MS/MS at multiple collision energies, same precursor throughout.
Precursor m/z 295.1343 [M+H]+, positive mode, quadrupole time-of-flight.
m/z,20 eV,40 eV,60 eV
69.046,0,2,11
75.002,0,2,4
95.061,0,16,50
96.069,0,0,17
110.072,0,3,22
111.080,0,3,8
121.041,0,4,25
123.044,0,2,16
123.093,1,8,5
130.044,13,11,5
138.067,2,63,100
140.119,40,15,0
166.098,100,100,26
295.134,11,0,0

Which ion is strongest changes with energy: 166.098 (C8H12N3O+) at the low end, 138.067 (C6H8N3O+) at the high end.
What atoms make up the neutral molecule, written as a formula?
C12H18N6OS
Output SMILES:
CCc1nnc(NC(=O)Nc2c(C)nn(CC)c2C)s1
